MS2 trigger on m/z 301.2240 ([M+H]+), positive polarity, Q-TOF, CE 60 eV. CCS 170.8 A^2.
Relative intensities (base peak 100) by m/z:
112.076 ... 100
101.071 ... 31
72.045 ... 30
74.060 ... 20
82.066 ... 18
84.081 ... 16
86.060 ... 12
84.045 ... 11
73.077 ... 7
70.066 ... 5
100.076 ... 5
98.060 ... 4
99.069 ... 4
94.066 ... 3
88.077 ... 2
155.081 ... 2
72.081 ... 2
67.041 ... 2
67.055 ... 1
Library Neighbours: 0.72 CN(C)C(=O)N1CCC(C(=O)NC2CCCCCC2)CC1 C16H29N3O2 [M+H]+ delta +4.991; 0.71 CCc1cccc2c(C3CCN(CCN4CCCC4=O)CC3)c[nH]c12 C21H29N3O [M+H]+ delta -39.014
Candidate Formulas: C14H28N4O3 (+1.9 ppm), C12H25FN8 (-6.3 ppm), C14H28F4N2 (-7.1 ppm)
Formula: C14H28N4O3
Smiles: CN(CC(N)=O)CC1CN(CC(=O)NC(C)(C)C)CCO1
